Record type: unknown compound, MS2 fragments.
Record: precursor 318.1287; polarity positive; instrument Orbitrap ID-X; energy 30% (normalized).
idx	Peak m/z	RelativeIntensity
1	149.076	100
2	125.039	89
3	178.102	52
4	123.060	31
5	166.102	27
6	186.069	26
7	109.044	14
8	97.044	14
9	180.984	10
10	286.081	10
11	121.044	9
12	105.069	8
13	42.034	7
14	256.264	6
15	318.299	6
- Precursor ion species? [M+H]+
- Elemental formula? C18H17F2NO2
- Resolved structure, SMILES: O=C(COc1ccc(F)cc1)NCC1(c2ccc(F)cc2)CC1
